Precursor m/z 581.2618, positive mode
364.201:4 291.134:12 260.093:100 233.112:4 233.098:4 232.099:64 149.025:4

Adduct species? [2M+H]+. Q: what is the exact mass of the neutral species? 290.1267. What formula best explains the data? C15H18N2O4. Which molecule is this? 4-[2-(methylcarbamoyl)piperidine-1-carbonyl]benzoic acid. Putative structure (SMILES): CNC(=O)C1CCCCN1C(=O)c1ccc(C(=O)O)cc1. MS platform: Bruker timsTOF Pro 2. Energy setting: stepped 20/40/60 eV. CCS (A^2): 236.5.
